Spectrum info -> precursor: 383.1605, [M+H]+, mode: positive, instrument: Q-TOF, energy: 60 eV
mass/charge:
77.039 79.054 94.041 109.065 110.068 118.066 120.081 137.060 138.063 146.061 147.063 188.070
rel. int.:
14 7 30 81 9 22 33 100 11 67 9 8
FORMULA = C21H22N2O5
SMILES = COc1ccc(C(CC(=O)O)NC(=O)c2ccc3c(c2)CCN3C(C)=O)cc1
